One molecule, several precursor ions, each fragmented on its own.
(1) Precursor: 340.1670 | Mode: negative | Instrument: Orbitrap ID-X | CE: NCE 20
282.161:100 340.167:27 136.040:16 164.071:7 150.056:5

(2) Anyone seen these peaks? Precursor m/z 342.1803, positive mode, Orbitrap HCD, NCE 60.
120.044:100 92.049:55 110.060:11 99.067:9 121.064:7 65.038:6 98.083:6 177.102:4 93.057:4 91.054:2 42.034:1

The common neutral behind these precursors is 341.1743 from 340.1670 as [M-H]-; 341.1730 from 342.1803 as [M+H]+.
formula: C19H23N3O3
fragments: from the [M+H]+ precursor, 121.064 C8H9O+; 120.044 C7H6NO+; 99.067 C5H9NO+; 92.049 C6H6N+; 65.038 C5H5+
name: 6-Methyl-N-[3-(2-m-tolyloxy-acetylamino)-propyl]-nicotinamide
smiles: c1ccc(OCC(=O)NCCCNC(=O)c2ccc(C)nc2)cc1C
